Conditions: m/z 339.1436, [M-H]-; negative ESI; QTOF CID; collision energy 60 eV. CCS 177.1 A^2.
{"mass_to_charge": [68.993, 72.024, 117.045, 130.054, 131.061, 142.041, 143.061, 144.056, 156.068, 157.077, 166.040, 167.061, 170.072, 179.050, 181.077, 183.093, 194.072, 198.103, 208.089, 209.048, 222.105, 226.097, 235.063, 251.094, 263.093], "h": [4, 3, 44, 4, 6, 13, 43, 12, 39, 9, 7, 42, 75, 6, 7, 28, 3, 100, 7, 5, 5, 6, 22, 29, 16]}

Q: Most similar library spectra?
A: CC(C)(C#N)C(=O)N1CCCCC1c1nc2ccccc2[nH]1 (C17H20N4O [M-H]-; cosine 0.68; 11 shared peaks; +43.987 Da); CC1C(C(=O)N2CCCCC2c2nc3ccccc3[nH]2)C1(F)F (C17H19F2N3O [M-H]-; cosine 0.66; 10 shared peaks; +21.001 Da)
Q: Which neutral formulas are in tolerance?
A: C16H19F3N4O (-0.6 ppm), C16H22F2N4S (-7.2 ppm), C12H24N2O9 (+7.9 ppm); 52 CHNOPSFCl formulas within 10 ppm
Q: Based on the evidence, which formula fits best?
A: C16H19F3N4O
Q: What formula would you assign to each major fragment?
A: 198.103 C12H12N3-, 183.093 C12H11N2-, 170.072 C10H8N3-, 167.061 C11H7N2-, 156.068 C10H8N2-, 143.061 C9H7N2-, 142.041 C8H4N3-, 117.045 C7H5N2-
Q: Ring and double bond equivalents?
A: 8
Q: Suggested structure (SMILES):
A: [nH]1c(C2CCCCN2C(=O)N(C)CC(F)(F)F)nc2ccccc12
